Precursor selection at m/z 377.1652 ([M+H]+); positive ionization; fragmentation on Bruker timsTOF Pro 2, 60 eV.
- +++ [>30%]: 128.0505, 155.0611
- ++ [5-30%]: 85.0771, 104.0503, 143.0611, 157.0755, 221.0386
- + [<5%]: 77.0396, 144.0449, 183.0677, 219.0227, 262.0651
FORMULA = C18H24N4O3S
GROUPS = tertiary amine; sulfonamide; benzene ring; morpholine; pyrimidine
SMILES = CC1(C)COCCN1CCNS(=O)(=O)c1cnc(-c2ccccc2)nc1
